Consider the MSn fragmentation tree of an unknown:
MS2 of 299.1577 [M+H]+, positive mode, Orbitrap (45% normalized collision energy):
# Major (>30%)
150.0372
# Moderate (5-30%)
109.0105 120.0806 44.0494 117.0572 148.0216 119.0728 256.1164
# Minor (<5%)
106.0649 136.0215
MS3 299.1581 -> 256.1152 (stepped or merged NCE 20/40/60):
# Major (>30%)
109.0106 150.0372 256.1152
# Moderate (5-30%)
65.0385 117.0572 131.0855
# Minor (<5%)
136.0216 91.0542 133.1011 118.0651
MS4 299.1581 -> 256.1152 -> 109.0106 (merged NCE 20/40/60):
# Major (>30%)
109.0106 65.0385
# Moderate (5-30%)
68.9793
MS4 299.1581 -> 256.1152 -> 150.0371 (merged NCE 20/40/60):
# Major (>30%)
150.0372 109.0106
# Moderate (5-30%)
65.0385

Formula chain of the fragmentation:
C18H23N2S+ -(C2H5N)-> C16H18NS+ -(C10H13N)-> C6H5S+
C18H23N2S+ -(C2H5N)-> C16H18NS+ -(C8H10)-> C8H8NS+
Formula: C18H22N2S
Smiles: Cc1ccc(Sc2ccccc2N2CCNCC2)c(C)c1
Name: Vortioxetine
